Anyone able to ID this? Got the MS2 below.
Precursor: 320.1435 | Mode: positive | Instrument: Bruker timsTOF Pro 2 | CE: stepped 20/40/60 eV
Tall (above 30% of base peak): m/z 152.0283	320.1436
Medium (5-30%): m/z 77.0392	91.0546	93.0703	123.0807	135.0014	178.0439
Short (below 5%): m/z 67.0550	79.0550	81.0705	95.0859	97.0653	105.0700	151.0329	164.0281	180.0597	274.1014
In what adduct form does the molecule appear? [M+H]+. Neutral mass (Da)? 319.1354. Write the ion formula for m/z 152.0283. C6H6N3S+. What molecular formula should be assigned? C16H21N3O2S. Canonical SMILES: CCOC1CC(Nc2ncnc3sccc23)C12CCOCC2. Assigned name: N-{3-ethoxy-7-oxaspiro[3.5]nonan-1-yl}thieno[2,3-d]pyrimidin-4-amine.
